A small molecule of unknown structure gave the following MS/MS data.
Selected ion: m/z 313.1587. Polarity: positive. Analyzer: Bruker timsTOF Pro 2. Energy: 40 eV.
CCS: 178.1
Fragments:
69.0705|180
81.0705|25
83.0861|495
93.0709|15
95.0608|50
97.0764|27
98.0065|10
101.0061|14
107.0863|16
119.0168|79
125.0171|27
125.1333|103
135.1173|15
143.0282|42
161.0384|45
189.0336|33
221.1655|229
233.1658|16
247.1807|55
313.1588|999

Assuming [M+H]+, what neutral mass results? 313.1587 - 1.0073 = 312.1514 Da.
Within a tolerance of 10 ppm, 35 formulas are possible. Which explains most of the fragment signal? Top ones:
C15H24N2O3S +2.1 ppm, 95%
C9H25N6O2PS +5.4 ppm, 95%
C10H22F2N6OS -9.5 ppm, 88%
Tied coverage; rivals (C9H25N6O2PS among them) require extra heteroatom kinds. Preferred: C15H24N2O3S, +2.1 ppm, RDBE 5.
Working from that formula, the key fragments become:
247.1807 C15H23N2O+, loss of H2O2S
221.1655 C13H21N2O+, loss of C2H4O2S
143.0282 C5H7N2OS+, loss of C10H18O2
125.1333 C9H17+, loss of C6H8N2O3S
119.0168 C4H7O2S+, loss of C11H18N2O
95.0608 C5H7N2+, loss of C10H18O3S
83.0861 C6H11+, loss of C9H14N2O3S
69.0705 C5H9+, loss of C10H16N2O3S
Interpreted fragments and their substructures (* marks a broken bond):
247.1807 *CCC(C*)c1noc(C2CCC(C(C)C)CC2)n1
125.1333 *C1CCC(C(C)C)CC1
119.0168 *C1CCS(=O)(=O)C1
Hence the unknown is CC(C)C1CCC(c2nc(C3CCS(=O)(=O)C3)no2)CC1, corresponding to C15H24N2O3S.
